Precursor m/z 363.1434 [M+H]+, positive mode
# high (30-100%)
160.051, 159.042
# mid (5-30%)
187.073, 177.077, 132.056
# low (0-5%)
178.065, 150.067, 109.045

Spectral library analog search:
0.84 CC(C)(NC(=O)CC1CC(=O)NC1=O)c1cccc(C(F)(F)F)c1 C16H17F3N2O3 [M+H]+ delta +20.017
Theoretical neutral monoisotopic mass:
362.1354
Formula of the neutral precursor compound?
C18H17F3N4O
Assigned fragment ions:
187.073 C10H10F3+; 177.077 C8H9N4O+; 160.051 C8H6N3O+; 132.056 C7H6N3+
Connectivity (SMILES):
Cn1cnc2c(C(=O)NC(C)(C)c3ccc(C(F)(F)F)cc3)ccnc21
Which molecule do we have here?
3-methyl-N-{2-[4-(trifluoromethyl)phenyl]propan-2-yl}-3H-imidazo[4,5-b]pyridine-7-carboxamide
MS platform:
Bruker timsTOF Pro 2
Collision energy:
40 eV
Collision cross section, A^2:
189.5
